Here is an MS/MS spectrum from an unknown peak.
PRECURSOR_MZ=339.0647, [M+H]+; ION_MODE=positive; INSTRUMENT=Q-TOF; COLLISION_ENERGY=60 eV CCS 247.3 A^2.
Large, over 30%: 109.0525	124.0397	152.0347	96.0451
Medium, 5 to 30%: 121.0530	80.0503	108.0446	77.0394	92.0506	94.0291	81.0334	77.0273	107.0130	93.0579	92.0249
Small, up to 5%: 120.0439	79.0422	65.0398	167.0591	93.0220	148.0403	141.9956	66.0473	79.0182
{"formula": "C14H14N2O6S", "smiles": "COc1ccc(S(=O)(=O)Nc2cc(C(=O)O)ccc2OC)cn1", "name": "4-methoxy-3-(6-methoxypyridine-3-sulfonamido)benzoic acid"}
